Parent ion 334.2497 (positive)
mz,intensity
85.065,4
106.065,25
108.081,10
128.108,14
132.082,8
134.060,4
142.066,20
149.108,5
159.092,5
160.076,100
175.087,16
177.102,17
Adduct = [M+H]+
Candidate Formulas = C19H31N3O2 (+2.4 ppm), C17H36NO3P (-2.6 ppm), C16H35N3O2S (-7.7 ppm), C14H29F2N7 (-8.5 ppm); 11 CHNOPSFCl formulas within 10 ppm
Formula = C19H31N3O2
Precursor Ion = C19H32N3O2+
Fragments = 160.076 C10H10NO+, 142.066 C10H8N+, 106.065 C7H8N+
Rdbe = 6
Smiles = CCN(CC)Cc1cccc(NC(=O)C(C)NC(=O)C(C)(C)C)c1
Instrument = Bruker timsTOF Pro 2
Collision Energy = 40 eV
Ccs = 180.1
